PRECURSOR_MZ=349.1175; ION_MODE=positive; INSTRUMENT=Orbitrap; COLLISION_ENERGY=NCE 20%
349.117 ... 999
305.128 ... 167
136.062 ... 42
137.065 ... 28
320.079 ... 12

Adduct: [M+H]+
Neutral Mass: 348.1110
Candidate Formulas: C15H25ClN2OS2 (+1.6 ppm), C20H16N2O4 (-2.3 ppm), C20H19ClF2O (+2.8 ppm), C13H16N8O2S (-4.2 ppm); 49 CHNOPSFCl formulas within 5 ppm
Formula: C20H16N2O4
Np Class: Alkaloids; Tryptophan alkaloids; Pyrroloquinoline alkaloids
Name: camptothecin
Smiles: CCC1(O)C(=O)OCc2c1cc1n(c2=O)Cc2cc3ccccc3nc2-1
Reported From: Camptotheca acuminata, Nothapodytes nimmoniana, Ophiorrhiza pumila and 8 more
